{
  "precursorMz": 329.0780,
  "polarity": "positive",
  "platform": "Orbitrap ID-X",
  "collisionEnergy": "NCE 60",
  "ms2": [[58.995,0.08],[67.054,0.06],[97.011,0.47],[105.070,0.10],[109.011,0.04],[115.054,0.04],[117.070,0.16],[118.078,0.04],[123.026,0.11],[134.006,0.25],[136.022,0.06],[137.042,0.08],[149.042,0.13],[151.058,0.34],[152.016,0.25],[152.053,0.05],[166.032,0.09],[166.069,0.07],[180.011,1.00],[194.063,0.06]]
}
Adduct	[M+H]+
Neutral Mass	328.0704
Formula	C17H16N2OS2
Precursor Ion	C17H17N2OS2+
Fragments	166.069 C9H12NS+, 166.032 C8H8NOS+, 151.058 C9H11S+, 149.042 C9H9S+, 137.042 C8H9S+, 134.006 C7H4NS+, 123.026 C7H7S+, 97.011 C5H5S+
Smiles	O=C(c1nc2ccccc2s1)N1CCC(c2ccsc2)CC1
